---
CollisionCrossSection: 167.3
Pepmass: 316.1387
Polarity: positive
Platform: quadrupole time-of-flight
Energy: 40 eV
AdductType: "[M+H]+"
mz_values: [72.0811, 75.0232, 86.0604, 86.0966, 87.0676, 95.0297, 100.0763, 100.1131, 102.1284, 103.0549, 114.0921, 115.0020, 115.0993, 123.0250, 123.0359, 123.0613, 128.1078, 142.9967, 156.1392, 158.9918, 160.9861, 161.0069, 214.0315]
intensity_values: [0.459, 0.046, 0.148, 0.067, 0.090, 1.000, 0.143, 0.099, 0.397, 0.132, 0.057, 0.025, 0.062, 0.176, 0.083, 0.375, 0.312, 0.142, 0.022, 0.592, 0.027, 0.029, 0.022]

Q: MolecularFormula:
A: C15H22FNO3S
Q: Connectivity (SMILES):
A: CCCN(CCC)C(=O)C(C)S(=O)(=O)c1ccc(F)cc1
Q: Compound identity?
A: 2-(4-fluorobenzenesulfonyl)-N,N-dipropylpropanamide
